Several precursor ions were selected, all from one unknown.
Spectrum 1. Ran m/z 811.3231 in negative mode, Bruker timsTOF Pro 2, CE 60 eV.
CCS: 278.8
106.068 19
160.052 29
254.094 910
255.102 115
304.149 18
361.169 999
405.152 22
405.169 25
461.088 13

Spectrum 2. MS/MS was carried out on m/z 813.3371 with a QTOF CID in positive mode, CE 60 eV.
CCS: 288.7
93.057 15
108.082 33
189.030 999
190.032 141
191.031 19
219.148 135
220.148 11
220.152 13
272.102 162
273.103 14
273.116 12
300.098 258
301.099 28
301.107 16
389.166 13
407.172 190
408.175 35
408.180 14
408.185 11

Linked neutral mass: 406.1652 from 811.3231 as [2M-H]-, 406.1649 from 813.3371 as [2M+H]+
{"formula": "C22H22N4O4", "fragments": "from the [2M-H]- precursor, 361.169 C21H21N4O2-; 254.094 C14H12N3O2-", "smiles": "CN(C(=O)C1CCN(C(=O)c2ccc3[nH]nc(C(=O)O)c3c2)CC1)c1ccccc1"}
